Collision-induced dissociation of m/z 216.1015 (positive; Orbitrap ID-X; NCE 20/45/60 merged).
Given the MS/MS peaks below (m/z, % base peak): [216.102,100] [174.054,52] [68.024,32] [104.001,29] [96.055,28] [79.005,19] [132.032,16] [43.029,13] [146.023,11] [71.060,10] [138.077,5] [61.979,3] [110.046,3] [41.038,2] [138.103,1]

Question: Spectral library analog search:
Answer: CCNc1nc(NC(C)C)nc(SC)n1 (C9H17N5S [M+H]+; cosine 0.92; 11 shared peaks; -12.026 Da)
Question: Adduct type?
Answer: [M+H]+
Question: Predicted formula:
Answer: C8H14ClN5
Question: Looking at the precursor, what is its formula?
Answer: C8H15ClN5+
Question: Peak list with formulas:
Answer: 174.054 C5H9ClN5+; 146.023 C3H5ClN5+; 138.077 C5H8N5+
Question: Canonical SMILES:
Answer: CCNc1nc(Cl)nc(NC(C)C)n1
Question: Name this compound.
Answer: atrazine
